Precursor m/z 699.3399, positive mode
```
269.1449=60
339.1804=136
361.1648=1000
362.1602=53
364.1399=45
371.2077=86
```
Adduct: [2M+Na]+
Formula: C19H22N4O2
Precursor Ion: C38H44N8NaO4+
Instrument: Bruker timsTOF Pro 2
Collision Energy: 40 eV
Ccs: 242.8
